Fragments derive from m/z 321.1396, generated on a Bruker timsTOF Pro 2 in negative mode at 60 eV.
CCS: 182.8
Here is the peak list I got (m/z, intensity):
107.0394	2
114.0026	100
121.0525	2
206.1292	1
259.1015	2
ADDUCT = [M-H]-
NEUTRAL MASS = 322.1463
PRECURSOR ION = C15H21N4O2S-
FRAGMENTS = 114.0026 C4H4NOS-
FORMULA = C15H22N4O2S
GROUPS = amide; pyrazole; thiazole
NAME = N-(3-tert-butyl-1-methyl-1H-pyrazol-5-yl)-3-(4-methyl-2-oxo-2,3-dihydro-1,3-thiazol-3-yl)propanamide
SMILES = n1(CCC(=O)Nc2cc(C(C)(C)C)nn2C)c(C)csc1=O
